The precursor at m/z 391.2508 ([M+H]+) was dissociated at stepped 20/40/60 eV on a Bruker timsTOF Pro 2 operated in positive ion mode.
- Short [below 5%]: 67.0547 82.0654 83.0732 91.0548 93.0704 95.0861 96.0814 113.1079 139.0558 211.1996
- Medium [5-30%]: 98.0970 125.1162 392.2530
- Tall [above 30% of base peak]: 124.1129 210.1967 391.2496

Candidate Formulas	C21H31FN4O2 (+1.1 ppm), C16H31F5N4O (+4.4 ppm), C21H40ClO2P (-4.9 ppm), C26H31FN2 (-9.2 ppm), C18H35ClN4O3 (+9.6 ppm); 39 CHNOPSFCl formulas within 10 ppm
Formula	C21H31FN4O2
Smiles	COc1ccc(CNC(=O)N2CCN(C3CC4CCC(C3)N4C)CC2)cc1F
Name	N-[(3-fluoro-4-methoxyphenyl)methyl]-4-{8-methyl-8-azabicyclo[3.2.1]octan-3-yl}piperazine-1-carboxamide
